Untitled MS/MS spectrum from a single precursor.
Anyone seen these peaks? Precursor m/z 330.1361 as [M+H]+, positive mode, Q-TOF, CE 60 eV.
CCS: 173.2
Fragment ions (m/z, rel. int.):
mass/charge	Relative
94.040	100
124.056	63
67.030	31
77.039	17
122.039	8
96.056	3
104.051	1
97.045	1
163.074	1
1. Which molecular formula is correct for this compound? C16H16FN5O2
2. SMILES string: CN(C(=O)c1nccnc1N)C1CCN(c2ccccc2F)C1=O
